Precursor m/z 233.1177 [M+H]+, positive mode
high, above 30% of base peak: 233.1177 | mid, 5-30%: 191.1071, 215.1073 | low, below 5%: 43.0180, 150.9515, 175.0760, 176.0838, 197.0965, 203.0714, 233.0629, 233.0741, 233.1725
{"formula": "C14H16O3", "fragments": "215.1073 C14H15O2+; 191.1071 C12H15O2+; 43.0180 C2H3O+", "neutral_losses": "H2O (water) to 215.1073", "rdbe": "7", "np_class": "Terpenoids > Meroterpenoids", "groups": "ketone, methoxy, benzene ring", "smiles": "COc1cc2c(cc1C(C)=O)C=CC(C)(C)O2", "name": "Encecalin", "instrument": "Orbitrap ID-X", "collision_energy": "20% (normalized)"}
